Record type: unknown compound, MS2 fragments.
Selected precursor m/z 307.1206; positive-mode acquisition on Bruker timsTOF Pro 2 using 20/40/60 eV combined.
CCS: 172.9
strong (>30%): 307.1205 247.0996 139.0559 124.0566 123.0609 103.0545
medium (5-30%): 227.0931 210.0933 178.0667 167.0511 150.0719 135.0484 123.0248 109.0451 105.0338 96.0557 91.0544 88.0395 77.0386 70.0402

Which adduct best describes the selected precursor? [M+H]+. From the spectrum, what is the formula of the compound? C14H15FN4O3. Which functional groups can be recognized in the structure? ester, amide, methoxy, benzene ring, aryl fluoride. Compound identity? methyl 2-(2-fluorophenyl)-2-[2-(1H-1,2,4-triazol-1-yl)propanamido]acetate. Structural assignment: COC(=O)C(NC(=O)C(C)n1cncn1)c1ccccc1F.
